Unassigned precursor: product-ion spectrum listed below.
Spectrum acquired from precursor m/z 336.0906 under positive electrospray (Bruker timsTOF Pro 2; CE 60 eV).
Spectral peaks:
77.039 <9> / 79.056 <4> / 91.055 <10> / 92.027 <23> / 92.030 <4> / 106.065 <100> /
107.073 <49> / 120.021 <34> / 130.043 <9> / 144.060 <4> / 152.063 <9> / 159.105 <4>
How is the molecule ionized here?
[M+H]+
Suggest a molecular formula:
C16H17NO5S
Best-matching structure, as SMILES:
CCOc1ccc(S(=O)(=O)Nc2ccc(C)cc2)cc1C(=O)O
